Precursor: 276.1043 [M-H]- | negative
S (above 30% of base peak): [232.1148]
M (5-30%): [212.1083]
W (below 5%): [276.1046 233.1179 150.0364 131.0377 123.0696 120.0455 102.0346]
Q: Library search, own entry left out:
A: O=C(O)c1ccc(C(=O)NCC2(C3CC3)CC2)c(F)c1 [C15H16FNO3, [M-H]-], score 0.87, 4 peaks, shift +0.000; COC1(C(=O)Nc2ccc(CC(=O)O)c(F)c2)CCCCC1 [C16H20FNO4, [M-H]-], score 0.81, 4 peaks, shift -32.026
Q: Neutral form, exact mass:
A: 277.1114
Q: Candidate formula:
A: C15H16FNO3
Q: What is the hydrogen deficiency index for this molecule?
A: 8
Q: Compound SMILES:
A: O=C(O)Cc1ccc(NC(=O)C2CC=CCC2)cc1F
Q: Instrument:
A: Bruker timsTOF Pro 2
Q: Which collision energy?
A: stepped 20/40/60 eV
Q: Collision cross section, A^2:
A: 166.5
